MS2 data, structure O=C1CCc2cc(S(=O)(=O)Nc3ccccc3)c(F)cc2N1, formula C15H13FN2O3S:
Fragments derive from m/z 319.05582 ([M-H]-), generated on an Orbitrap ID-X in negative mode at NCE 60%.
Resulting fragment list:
above 30% of base peak:
91.04224 [C6H5N-] 92.05004 [C6H6N-] 144.04489 [C9H6NO-] 251.08192
5-30%:
41.99807 [CNO-] 132.04491 [C8H6NO-] 148.03978 157.04002 158.04796 164.05093 166.06566 193.07642 205.07643 207.05565 207.09207 209.07140 223.08722 233.07141 235.08705
below 5%:
180.04582
